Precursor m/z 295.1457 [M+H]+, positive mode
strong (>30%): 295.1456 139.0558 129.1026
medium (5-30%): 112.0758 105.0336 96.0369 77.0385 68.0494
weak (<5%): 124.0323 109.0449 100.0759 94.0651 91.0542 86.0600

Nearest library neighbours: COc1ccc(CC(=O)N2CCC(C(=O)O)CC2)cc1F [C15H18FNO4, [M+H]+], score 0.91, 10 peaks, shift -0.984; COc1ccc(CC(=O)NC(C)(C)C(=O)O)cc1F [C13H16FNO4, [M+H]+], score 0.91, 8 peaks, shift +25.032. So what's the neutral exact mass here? 294.1380. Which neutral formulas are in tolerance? C15H19FN2O3 (+1.5 ppm), C9H20FN6O2P (+5.0 ppm), C23H18 (-8.3 ppm), C13H18F4N2O (+9.9 ppm), C12H23FN2O3S (-9.9 ppm); 26 CHNOPSFCl formulas within 10 ppm. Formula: C15H19FN2O3. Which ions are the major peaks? 139.0558 C8H8FO+, 129.1026 C6H13N2O+, 77.0385 C6H5+. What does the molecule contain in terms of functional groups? amide; methoxy; secondary amine; benzene ring; morpholine; pyrrolidine; aryl fluoride. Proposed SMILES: COc1ccc(CC(=O)N2CCOC3CNCC32)cc1F. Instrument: Bruker timsTOF Pro 2. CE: 20/40/60 eV combined. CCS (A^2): 168.3.
